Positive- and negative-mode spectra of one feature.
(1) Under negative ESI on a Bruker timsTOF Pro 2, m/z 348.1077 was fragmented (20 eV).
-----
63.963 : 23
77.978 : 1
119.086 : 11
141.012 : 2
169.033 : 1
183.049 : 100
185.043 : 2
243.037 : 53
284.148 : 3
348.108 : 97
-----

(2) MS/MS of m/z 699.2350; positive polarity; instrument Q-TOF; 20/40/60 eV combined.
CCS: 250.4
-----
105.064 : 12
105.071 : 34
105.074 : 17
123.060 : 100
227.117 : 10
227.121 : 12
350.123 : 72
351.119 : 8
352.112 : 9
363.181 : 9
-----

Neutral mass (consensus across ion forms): 349.1150 from 348.1077 as [M-H]-, 349.1139 from 699.2350 as [2M+H]+
Q: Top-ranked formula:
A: C18H20FNO3S
Q: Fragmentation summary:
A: from the [M-H]- precursor, 243.037 C10H10FNO3S-; 183.049 C9H11O2S-; 63.963 O2S-
Q: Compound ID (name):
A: N-[(3-fluoro-4-methylphenyl)methyl]-2-[(3-methylphenyl)methanesulfonyl]acetamide
Q: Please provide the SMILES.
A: Cc1cccc(CS(=O)(=O)CC(=O)NCc2ccc(C)c(F)c2)c1
